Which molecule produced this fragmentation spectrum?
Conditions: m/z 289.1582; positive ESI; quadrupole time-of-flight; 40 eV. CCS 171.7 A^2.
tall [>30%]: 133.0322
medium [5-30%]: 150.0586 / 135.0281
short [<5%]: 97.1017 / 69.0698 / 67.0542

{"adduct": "[M+H]+", "formula": "C13H24N2O3S", "smiles": "CC1(CNC(=O)NCC2CCS(=O)(=O)C2)CCCC1", "name": "1-[(1,1-dioxo-1lambda6-thiolan-3-yl)methyl]-3-[(1-methylcyclopentyl)methyl]urea"}
